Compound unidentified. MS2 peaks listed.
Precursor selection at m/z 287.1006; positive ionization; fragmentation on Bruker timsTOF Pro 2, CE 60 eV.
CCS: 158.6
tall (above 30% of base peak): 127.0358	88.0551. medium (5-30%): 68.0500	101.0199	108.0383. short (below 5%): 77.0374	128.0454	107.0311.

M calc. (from [M+H]+): 287.1006 - 1.0073 = 286.0933 Da
Taking C13H13F3N2O2 from the 39 candidates at 10 ppm (+1.4 ppm error, RDBE 7).
Fragment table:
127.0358 C7H5F2+, loss of C6H9FN2O2
88.0551 C4H7FN+, loss of C9H7F2NO2
77.0374 C6H5+, loss of C7H9F3N2O2; phenyl
68.0500 C4H6N+, loss of C9H8F3NO2
Annotated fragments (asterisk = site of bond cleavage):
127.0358 *Cc1ccc(F)cc1F
88.0551 *C1CC(F)CN1*
Spectrum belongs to (2S,4R)-1-[2-(2,4-difluorophenyl)acetyl]-4-fluoropyrrolidine-2-carboxamide (C13H13F3N2O2); structure given as Fc1ccc(CC(=O)N2CC(F)CC2C(N)=O)c(F)c1.
